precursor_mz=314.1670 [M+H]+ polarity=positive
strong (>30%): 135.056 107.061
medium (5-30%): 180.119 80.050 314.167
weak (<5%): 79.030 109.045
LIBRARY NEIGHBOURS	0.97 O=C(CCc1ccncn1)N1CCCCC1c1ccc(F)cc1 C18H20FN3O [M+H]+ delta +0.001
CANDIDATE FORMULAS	C15H21F2N3O2 (-1.5 ppm), C18H20FN3O (+2.2 ppm), C8H21F2N9S (-3.7 ppm), C18H23N3S (-4.9 ppm), C12H25ClFN3O3 (+9.2 ppm); 27 CHNOPSFCl formulas within 10 ppm
FORMULA	C18H20FN3O
SMILES	O=C(CCc1ccncn1)N1CCC(Cc2ccc(F)cc2)C1
INSTRUMENT	Bruker timsTOF Pro 2
COLLISION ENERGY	20/40/60 eV combined
CCS	174.8
